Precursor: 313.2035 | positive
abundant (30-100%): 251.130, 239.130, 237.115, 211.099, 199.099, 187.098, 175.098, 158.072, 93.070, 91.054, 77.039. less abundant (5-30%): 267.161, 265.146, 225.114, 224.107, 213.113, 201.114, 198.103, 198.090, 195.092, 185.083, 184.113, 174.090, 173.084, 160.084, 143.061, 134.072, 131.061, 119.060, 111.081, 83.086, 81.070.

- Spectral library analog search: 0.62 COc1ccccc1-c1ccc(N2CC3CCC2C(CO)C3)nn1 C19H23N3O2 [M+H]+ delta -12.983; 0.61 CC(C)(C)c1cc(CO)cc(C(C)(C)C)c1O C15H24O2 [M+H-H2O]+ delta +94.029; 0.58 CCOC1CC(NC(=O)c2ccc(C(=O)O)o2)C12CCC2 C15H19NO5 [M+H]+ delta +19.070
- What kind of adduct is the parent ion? [M+H]+
- What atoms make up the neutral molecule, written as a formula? C18H24N4O
- Proposed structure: CCOC1CC(Nc2cccc(-c3ncn(C)n3)c2)C12CCC2
- Instrument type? Bruker timsTOF Pro 2
- Energy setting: 40 eV
- Collision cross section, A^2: 179.3
